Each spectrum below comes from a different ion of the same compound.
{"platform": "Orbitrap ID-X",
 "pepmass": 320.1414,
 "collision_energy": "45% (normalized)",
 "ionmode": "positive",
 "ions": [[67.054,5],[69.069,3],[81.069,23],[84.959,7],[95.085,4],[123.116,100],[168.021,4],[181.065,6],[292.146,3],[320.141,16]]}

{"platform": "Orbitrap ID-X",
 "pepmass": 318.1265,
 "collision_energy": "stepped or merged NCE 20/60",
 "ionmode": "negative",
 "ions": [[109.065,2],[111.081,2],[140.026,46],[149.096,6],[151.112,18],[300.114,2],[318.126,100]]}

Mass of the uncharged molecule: 319.1341 from 320.1414 as [M+H]+, 319.1338 from 318.1265 as [M-H]-.
Top-ranked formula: C18H22ClNO2. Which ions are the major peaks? from the [M-H]- precursor, 151.112 C10H15O-; 149.096 C10H13O-; 140.026 C7H7ClN-. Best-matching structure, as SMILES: Cc1c(Cl)cccc1NC(=O)C12CCC(C)(C(=O)C1)C2(C)C.
